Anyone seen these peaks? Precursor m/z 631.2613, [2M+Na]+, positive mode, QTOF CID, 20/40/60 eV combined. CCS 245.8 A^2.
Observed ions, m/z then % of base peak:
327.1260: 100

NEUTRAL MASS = 304.1358
FORMULA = C15H20N4OS
PRECURSOR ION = C30H40N8NaO2S2+
